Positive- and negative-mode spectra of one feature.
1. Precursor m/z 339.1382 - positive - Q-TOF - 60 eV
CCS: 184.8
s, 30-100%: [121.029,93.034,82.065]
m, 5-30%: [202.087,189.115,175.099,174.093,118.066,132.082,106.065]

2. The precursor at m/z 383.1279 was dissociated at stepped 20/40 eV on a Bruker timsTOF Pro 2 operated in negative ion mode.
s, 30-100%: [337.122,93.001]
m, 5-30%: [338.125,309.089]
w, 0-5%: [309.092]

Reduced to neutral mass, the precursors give 338.1309 from 339.1382 as [M+H]+, 338.1297 from 383.1279 as [M+HCOO]-.
Q: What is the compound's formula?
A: C16H22N2O4S
Q: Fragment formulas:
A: from the [M+H]+ precursor, 202.087 C12H12NO2+; 189.115 C12H15NO+; 175.099 C11H13NO+; 174.093 C11H12NO+; 82.065 C5H8N+
Q: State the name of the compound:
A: N-[2-(ethanesulfonyl)ethyl]-4-(2-oxopiperidin-1-yl)benzamide
Q: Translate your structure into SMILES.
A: CCS(=O)(=O)CCNC(=O)c1ccc(N2CCCCC2=O)cc1
